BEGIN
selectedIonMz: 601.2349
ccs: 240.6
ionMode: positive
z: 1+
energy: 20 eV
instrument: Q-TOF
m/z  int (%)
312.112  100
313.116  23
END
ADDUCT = [2M+Na]+
FORMULA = C15H16FN3O2
